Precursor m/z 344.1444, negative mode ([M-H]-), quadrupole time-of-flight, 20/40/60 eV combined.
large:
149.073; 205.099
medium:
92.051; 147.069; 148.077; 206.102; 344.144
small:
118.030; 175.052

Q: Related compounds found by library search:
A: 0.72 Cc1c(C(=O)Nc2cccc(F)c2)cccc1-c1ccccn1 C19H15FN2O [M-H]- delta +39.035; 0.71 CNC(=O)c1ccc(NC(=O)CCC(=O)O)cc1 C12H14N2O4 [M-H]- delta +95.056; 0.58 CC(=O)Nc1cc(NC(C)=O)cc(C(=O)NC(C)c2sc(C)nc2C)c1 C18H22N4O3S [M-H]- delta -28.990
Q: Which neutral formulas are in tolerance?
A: C16H17F2N7 (+0.9 ppm), C12H22F3N3O5 (+1.5 ppm), C18H23N3O2S (+1.7 ppm), C15H25Cl2N5 (+8.6 ppm); 58 CHNOPSFCl formulas within 10 ppm
Q: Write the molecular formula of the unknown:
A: C18H23N3O2S
Q: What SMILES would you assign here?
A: c1c(NC(=O)CC)cccc1C(=O)N(C)C(C)c1sc(C)nc1C
